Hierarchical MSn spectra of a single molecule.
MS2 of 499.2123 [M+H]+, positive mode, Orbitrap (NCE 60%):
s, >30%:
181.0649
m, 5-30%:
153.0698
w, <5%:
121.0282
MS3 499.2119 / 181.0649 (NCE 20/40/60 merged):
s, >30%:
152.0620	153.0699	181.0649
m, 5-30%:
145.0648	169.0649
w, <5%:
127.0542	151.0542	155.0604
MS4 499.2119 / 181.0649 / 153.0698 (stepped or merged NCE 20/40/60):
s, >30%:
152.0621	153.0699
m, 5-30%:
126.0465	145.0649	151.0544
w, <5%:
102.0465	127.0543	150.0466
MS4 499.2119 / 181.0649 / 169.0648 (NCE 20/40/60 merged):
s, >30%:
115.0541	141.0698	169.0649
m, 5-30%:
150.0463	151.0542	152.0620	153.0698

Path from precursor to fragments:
C32H27N4O2+, minus C19H18N4O gives C13H9O+, minus CO gives C12H9+
C32H27N4O2+, minus C19H18N4O gives C13H9O+, minus C gives C12H9O+
Anyone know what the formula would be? C32H26N4O2
Translate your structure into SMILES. n1c(C)[nH]c2c1-c1ccccc1N(C(=O)c1ccc(NC(=O)c3ccccc3-c3ccccc3)cc1)CC2
Name: Conivaptan
